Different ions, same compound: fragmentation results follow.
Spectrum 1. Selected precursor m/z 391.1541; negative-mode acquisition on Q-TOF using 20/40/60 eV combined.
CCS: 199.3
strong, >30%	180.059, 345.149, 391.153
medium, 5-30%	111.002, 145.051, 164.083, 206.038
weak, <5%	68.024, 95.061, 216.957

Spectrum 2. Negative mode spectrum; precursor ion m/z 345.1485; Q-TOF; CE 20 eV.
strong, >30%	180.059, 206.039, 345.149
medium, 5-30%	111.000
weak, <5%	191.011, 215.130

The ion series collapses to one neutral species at 346.1559 from 391.1541 as [M+HCOO]-, 346.1558 from 345.1485 as [M-H]-.
Assigned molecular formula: C18H23ClN4O
Annotate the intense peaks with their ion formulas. from the [M+HCOO]- precursor, 345.149 C18H22ClN4O-; 180.059 C10H11ClN-; 164.083 C8H10N3O-; 145.051 C7H5N4-; 111.002 C6H4Cl-
Compound: 1-[(4-chlorophenyl)(cyclopropyl)methyl]-3-[1-(1,3-dimethyl-1H-pyrazol-4-yl)ethyl]urea
Output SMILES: Cc1nn(C)cc1C(C)NC(=O)NC(c1ccc(Cl)cc1)C1CC1
